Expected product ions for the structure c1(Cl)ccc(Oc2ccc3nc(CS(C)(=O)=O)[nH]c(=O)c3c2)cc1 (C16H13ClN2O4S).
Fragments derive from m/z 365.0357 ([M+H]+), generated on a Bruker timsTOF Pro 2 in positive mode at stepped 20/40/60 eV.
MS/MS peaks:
147.0559 (8, C8H7N2O+), 163.0287 (3), 175.0512 (16), 193.0537 (3), 218.0368 (11), 223.0877 (5, C14H11N2O+), 242.0355 (5), 256.0159 (3, C14H7ClNO2+), 258.0325 (3), 285.0436 (11, C15H10ClN2O2+), 286.0511 (100), 365.0370 (57, C16H14ClN2O4S+)
